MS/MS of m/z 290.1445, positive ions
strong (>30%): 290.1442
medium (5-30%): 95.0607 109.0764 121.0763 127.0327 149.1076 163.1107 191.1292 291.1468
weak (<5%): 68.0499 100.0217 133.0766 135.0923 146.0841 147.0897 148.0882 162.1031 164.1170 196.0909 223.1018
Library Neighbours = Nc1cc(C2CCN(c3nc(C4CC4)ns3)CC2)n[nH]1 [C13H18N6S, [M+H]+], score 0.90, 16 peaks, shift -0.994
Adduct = [M+H]+
Formula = C14H19N5S
Smiles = Cc1cc(C2CCN(c3nc(C4CC4)ns3)CC2)[nH]n1
Instrument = Bruker timsTOF Pro 2
Collision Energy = stepped 20/40/60 eV
Ccs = 170.8
